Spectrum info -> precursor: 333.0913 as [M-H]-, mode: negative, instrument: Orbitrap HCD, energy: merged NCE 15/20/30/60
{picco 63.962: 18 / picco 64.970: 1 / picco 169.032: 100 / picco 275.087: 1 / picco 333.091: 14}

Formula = C16H18N2O4S
Precursor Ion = C16H17N2O4S-
Groups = carboxylic acid; sulfonamide; benzene ring; pyridine
Smiles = CCc1ccccc1S(=O)(=O)N(CC(=O)O)Cc1cccnc1
